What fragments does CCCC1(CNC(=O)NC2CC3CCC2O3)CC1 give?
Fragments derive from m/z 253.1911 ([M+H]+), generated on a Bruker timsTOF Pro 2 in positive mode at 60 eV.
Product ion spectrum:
strong (>30%): 77.039 [C6H5+] 79.054 [C6H7+]
medium (5-30%): 96.081 [C6H10N+] 81.058 [C5H7N+] 97.065 [C6H9O+] 70.066 [C4H8N+] 67.054 [C5H7+] 80.049 [C5H6N+] 68.049 [C4H6N+] 114.091 [C6H12NO+]
weak (<5%): 72.044 [C3H6NO+] 72.081 [C4H10N+] 94.065 [C6H8N+] 114.128 [C7H16N+] 69.070 [C5H9+] 84.081 [C5H10N+]
Collision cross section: 159.6
